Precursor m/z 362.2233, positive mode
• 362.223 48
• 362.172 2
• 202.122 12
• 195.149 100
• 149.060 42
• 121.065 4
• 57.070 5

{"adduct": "[M+H]+", "neutral_mass": "361.2166", "formula": "C20H28FN3O2", "diagnostic_ions": "57.070 = butyl cation", "smiles": "C1CC(=O)N(C2CCN(C(C)C(=O)N(C)Cc3cccc(F)c3)CC2)C1", "instrument": "Orbitrap ID-X", "collision_energy": "NCE 20"}
